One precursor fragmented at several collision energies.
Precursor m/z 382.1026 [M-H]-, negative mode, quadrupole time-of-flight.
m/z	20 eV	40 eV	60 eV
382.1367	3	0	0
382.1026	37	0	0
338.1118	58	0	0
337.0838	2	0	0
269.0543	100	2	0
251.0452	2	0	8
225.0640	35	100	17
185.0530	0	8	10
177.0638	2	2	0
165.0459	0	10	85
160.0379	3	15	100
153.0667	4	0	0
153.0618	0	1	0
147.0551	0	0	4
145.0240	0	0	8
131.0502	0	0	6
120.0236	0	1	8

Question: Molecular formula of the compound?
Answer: C17H16F3N3O4
Question: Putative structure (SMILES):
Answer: Cc1c(C(=O)N2CCOCC2C(=O)O)cnn1-c1cccc(C(F)(F)F)c1
Question: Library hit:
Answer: 4-{5-methyl-1-[3-(trifluoromethyl)phenyl]-1H-pyrazole-4-carbonyl}morpholine-3-carboxylic acid
